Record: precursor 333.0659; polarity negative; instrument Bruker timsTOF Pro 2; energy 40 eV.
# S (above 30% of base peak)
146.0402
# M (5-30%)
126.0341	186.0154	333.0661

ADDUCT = [M-H]-
CANDIDATE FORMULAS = C17H10F4N2O (+0.8 ppm), C11H12F2N4O6 (+2.1 ppm), C11H20F2O5S2 (+3.5 ppm), C18H6N8 (+4.9 ppm); 101 CHNOPSFCl formulas within 10 ppm
FORMULA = C17H10F4N2O
SMILES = O=C(Nc1ccc(C(F)(F)F)cc1)c1cc(F)cc2cccnc12
